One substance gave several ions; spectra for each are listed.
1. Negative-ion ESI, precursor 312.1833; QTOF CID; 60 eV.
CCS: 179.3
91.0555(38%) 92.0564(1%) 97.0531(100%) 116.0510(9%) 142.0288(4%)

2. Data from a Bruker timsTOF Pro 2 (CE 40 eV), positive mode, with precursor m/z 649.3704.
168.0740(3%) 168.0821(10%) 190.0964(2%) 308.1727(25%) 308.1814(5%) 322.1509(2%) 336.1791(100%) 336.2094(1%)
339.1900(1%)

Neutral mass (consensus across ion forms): 313.1906 from 312.1833 as [M-H]-; 313.1906 from 649.3704 as [2M+Na]+
Question: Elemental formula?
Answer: C17H23N5O
Question: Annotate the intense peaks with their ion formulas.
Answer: from the [M-H]- precursor, 97.0531 C3H5N4-; 91.0555 C7H7-
Question: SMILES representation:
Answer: O=C(Cn1nnnc1CCCc1ccccc1)NC(C)C1CC1
